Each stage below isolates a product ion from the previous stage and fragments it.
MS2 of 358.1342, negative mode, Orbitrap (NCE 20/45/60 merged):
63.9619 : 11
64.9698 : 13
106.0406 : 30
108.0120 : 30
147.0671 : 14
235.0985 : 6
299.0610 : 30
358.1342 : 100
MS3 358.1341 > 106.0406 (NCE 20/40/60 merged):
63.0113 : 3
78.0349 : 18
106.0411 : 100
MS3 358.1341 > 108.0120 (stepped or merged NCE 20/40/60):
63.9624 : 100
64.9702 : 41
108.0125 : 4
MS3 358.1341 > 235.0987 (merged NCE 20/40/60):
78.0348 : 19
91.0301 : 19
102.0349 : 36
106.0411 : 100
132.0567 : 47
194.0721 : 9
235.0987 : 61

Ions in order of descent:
C17H20N5O2S- -(C15H14N4)-> C2H6NO2S-
C17H20N5O2S- -(C3H9NO2S)-> C14H11N4-
What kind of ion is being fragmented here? [M-H]-
Formula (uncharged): C17H21N5O2S
Structural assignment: Cc1cc2c(NC(C)c3cccc(S(=O)(=O)N(C)C)c3)nccn2n1
